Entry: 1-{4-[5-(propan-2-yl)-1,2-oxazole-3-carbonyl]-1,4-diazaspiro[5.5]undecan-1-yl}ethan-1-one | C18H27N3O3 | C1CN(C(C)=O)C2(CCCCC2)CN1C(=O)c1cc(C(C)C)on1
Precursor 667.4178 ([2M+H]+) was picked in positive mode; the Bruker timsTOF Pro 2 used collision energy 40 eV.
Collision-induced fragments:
{"x": [180.1135,181.0976,198.1237,198.1313,240.1348,249.1596,274.1949,334.2134],
 "RelativeIntensity": [0.339,0.132,0.165,0.027,1.000,0.278,0.045,0.610]}
CCS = 277.3
